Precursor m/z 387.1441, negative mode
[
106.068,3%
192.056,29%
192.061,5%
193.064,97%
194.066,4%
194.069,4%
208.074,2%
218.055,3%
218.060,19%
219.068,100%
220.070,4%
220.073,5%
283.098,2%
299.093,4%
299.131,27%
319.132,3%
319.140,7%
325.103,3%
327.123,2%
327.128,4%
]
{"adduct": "[M-H]-", "formula": "C20H19F3N4O", "fragments": "299.131 C19H15N4-, 219.068 C13H7N4-, 192.056 C12H6N3-", "smiles": "O=C(Nc1ccc(-c2cn3cccnc3n2)cc1)C1CCCCC1C(F)(F)F", "instrument": "Bruker timsTOF Pro 2", "collision_energy": "60 eV", "ccs": "198.1"}
